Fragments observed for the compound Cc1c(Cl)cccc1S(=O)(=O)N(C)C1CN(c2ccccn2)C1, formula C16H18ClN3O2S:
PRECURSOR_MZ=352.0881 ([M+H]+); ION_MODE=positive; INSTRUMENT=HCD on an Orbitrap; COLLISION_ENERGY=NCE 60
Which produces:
{"data": [[133.0757,21,"C8H9N2+"],[119.0600,26,"C7H7N2+"],[107.0600,100,"C6H7N2+"],[105.0443,4,"C6H5N2+"],[96.0440,31],[70.0648,5,"C4H8N+"],[57.0570,22,"C3H7N+"],[56.0492,5,"C3H6N+"]]}
